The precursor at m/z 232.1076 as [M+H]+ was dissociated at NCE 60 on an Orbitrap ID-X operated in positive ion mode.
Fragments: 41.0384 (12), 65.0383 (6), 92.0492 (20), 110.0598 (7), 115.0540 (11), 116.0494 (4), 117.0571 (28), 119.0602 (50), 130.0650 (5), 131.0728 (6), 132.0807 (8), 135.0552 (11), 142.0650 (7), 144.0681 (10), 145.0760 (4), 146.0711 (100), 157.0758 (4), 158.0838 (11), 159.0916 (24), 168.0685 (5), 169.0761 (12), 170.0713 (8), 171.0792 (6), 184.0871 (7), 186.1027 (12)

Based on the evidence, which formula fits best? C12H13N3O2
Candidate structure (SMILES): Cc1cnc2c(c1)c(C1CC1)nn2CC(=O)O
